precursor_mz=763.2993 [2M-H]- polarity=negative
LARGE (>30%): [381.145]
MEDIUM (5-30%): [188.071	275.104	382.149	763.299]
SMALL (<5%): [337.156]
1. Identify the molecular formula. C21H22N2O5
2. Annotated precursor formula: C42H43N4O10-
3. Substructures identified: carboxylic acid; amide; lactam; methoxy; benzene ring
4. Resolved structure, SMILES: COc1ccc(CN2CC(C(=O)NCc3cccc(C(=O)O)c3)CC2=O)cc1
5. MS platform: Bruker timsTOF Pro 2
6. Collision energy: stepped 20/40/60 eV
7. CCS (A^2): 261.6
